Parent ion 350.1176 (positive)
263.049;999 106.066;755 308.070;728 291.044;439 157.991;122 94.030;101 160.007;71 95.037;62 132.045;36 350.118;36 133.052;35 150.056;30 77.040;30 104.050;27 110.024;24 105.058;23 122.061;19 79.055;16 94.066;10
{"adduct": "[M+H]+", "formula": "C16H19N3O4S", "fragments": "308.070 C13H14N3O4S+; 291.044 C13H11N2O4S+; 263.049 C12H11N2O3S+; 160.007 C5H6NO3S+; 157.991 C5H4NO3S+; 106.066 C7H8N+; 95.037 C5H5NO+; 94.030 C5H4NO+", "smiles": "CC(C)Oc1ccc(S(=O)(=O)Nc2ccc(CC(N)=O)cc2)cn1", "instrument": "Bruker timsTOF Pro 2", "collision_energy": "20/40/60 eV combined", "ccs": "175.0"}
